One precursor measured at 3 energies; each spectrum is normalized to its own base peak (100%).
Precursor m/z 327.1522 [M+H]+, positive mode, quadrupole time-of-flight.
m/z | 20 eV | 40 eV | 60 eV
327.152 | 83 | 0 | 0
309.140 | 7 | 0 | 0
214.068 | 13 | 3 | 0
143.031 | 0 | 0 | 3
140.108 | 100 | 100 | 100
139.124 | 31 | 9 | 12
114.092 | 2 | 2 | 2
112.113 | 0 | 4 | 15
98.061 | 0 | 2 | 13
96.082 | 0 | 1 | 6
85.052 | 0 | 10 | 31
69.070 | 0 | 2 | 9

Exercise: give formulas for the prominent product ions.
214.068 C10H10F2NO2+, 140.108 C8H14NO+, 139.124 C8H15N2+, 112.113 C7H14N+, 98.061 C5H8NO+, 85.052 C4H7NO+
What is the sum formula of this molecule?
C16H20F2N2O3
Identify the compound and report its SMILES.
O=C(COc1cc(F)ccc1F)NCCN1CCCCCC1=O
